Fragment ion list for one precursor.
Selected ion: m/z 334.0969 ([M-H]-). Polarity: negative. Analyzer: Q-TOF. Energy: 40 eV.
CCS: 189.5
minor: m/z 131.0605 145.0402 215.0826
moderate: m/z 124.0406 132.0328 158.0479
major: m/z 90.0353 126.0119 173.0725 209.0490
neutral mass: 335.1037
precursor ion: C16H17ClN3O3-
fragments: 209.0490 C10H10ClN2O-; 173.0725 C10H9N2O-; 126.0119 C6H5ClN-
formula: C16H18ClN3O3
rdbe: 9
groups: amide; benzene ring; aryl chloride
smiles: O=C(CNC(=O)C1CC1)Nc1ccc(C(=O)NC2CC2)c(Cl)c1
name: 2-chloro-N-cyclopropyl-4-[2-(cyclopropylformamido)acetamido]benzamide
